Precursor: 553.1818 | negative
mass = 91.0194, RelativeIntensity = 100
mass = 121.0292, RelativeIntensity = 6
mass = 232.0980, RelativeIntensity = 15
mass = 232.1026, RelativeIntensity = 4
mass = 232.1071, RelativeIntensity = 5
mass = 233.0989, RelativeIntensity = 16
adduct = [2M-H]-
formula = C14H15NO5
smiles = O=C(O)C1CCCN(C(=O)c2cccc3c2OCO3)C1
instrument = Bruker timsTOF Pro 2
collision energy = 60 eV
ccs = 222.7
